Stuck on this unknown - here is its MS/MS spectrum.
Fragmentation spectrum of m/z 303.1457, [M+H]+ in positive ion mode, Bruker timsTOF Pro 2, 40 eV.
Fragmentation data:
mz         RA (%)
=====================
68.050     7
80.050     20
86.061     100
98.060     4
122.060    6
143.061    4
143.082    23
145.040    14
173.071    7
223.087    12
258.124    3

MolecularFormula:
C15H18N4O3
Elucidated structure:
N#Cc1ccccc1NC(=O)CCN1CC(O)CC1C(N)=O
